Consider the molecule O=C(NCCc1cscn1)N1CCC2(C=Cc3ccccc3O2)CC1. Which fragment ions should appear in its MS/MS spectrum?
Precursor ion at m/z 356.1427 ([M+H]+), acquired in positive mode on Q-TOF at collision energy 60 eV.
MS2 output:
high: 112.022 144.058 157.065 200.071 | mid: 85.011 107.049 115.054 116.062 155.028 | low: 117.069 127.054 128.062 129.070 131.049 173.097
